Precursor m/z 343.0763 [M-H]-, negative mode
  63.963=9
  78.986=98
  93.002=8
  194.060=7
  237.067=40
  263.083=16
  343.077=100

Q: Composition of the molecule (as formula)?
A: C17H16N2O4S
Q: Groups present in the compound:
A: amide; sulfone; benzene ring
Q: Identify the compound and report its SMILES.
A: CS(=O)(=O)CCNC(=O)c1ccc2noc(-c3ccccc3)c2c1
Q: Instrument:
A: Bruker timsTOF Pro 2
Q: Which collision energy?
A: 20 eV
Q: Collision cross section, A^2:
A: 184.7
